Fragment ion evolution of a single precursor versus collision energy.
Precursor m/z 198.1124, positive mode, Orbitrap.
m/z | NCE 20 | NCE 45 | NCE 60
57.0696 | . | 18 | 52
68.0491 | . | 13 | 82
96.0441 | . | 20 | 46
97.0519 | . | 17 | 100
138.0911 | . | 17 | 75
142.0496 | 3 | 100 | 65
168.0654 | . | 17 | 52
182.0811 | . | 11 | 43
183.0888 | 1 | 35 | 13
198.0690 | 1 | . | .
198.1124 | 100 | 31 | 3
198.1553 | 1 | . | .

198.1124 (C10H16NO3+) dominates at low energy and 97.0519 (C5H7NO+) at high energy.
Give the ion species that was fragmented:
[M+H]+
Identify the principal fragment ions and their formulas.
183.0888 C9H13NO3+; 182.0811 C9H12NO3+; 168.0654 C8H10NO3+; 142.0496 C6H8NO3+; 138.0911 C8H12NO+; 97.0519 C5H7NO+; 96.0441 C5H6NO+; 68.0491 C4H6N+
Give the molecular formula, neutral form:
C10H15NO3
Canonical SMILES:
Cc1nc(C(C)(C)C)oc1CC(=O)O
